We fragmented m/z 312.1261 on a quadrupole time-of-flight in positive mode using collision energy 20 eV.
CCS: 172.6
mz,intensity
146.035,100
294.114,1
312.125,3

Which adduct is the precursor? [M+H]+. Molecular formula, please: C16H14FN5O. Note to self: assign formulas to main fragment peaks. 146.035 C7H4N3O+. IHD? 12. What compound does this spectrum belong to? N-[2-(cyclopropylamino)-4-fluorophenyl]pyrazolo[1,5-b]pyridazine-3-carboxamide. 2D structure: O=C(Nc1ccc(F)cc1NC1CC1)c1cnn2ncccc12.
